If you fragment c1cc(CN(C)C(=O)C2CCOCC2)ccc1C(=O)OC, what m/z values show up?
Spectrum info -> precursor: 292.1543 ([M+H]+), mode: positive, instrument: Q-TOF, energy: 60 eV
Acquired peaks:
[77.038,19] "C6H5+"
[78.046,10] "C6H6+"
[89.039,6] "C7H5+"
[90.047,18] "C7H6+"
[91.054,22] "C7H7+"
[106.041,5] "C7H6O+"
[118.042,11] "C8H6O+"
[121.065,100] "C8H9O+"
[149.060,8] "C9H9O2+"
CCS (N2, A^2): 171.7
